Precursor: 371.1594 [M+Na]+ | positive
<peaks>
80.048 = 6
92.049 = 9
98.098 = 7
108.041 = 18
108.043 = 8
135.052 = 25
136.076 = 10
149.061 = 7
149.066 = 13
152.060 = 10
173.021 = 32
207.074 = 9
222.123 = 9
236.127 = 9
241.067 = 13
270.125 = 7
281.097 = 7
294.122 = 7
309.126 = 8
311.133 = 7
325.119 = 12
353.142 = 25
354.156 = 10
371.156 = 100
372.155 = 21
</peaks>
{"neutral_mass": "348.1685", "candidate_formulas": "C18H24N2O5 (+4.8 ppm), C16H26F2N2O2S (+5.4 ppm), C21H29ClS (+6.7 ppm), C14H26FN4O3P (-7.1 ppm); 55 CHNOPSFCl formulas within 10 ppm", "formula": "C18H24N2O5", "precursor_ion": "C18H24N2NaO5+", "smiles": "O(c1ccc(C(=O)N2CCCC2(COC)C(N)=O)c(OC)c1)C1CC1", "name": "1-(4-cyclopropoxy-2-methoxybenzoyl)-2-(methoxymethyl)pyrrolidine-2-carboxamide", "instrument": "Bruker timsTOF Pro 2", "collision_energy": "40 eV", "ccs": "188.8"}
